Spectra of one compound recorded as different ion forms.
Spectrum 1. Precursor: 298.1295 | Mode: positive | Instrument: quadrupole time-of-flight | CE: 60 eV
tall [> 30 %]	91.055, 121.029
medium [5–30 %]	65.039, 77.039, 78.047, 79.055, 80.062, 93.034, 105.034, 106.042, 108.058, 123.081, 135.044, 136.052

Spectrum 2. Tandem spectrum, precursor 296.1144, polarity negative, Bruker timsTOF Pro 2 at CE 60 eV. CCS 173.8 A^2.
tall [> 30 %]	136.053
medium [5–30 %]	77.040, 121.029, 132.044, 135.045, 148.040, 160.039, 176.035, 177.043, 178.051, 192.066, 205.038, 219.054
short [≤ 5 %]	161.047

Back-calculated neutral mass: 297.1222 from 298.1295 as [M+H]+; 297.1217 from 296.1144 as [M-H]-.
1. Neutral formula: C14H19NO6
2. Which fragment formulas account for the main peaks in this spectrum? from the [M+H]+ precursor, 136.052 C8H8O2+; 123.081 C8H11O+; 108.058 C7H8O+; 91.055 C7H7+; 77.039 C6H5+
3. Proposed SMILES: c1c(C(=O)NCC(C)(O)C(=O)O)cc(OC)c(C)c1OC
